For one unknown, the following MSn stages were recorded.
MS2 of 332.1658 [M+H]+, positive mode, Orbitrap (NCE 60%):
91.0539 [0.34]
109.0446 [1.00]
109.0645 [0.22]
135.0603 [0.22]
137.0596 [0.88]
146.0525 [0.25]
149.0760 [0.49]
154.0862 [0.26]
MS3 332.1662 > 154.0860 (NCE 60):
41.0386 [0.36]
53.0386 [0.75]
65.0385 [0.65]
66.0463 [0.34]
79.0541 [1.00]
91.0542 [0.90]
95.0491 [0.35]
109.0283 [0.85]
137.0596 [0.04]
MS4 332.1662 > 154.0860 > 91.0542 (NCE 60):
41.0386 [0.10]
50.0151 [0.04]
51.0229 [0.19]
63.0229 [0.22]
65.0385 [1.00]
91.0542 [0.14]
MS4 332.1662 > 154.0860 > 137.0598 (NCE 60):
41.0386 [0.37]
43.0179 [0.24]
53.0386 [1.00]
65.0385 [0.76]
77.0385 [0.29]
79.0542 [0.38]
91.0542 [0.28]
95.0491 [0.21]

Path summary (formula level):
C19H23FNO3+ -(C11H11FO)-> C8H12NO2+ -(CH5NO2)-> C7H7+
C19H23FNO3+ -(C11H11FO)-> C8H12NO2+ -(H3N)-> C8H9O2+
Top-ranked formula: C19H22FNO3. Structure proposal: CC(C)c1ccoc1C(=O)NC1(c2cccc(F)c2)CCOCC1. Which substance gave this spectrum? N-[4-(3-fluorophenyl)oxan-4-yl]-3-(propan-2-yl)furan-2-carboxamide.
